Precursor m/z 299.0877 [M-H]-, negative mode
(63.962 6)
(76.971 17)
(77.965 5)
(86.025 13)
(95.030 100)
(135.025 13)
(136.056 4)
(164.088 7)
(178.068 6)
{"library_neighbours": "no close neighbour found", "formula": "C13H17FN2O3S", "precursor_ion": "C13H16FN2O3S-", "fragments": "164.088 C10H11FN-, 135.025 C8H4FO-, 95.030 C6H4F-, 76.971 CHO2S-, 63.962 O2S-", "smiles": "CNS(=O)(=O)CC(=O)N1CCCC1c1cccc(F)c1", "instrument": "Bruker timsTOF Pro 2", "collision_energy": "40 eV", "ccs": "166.7"}
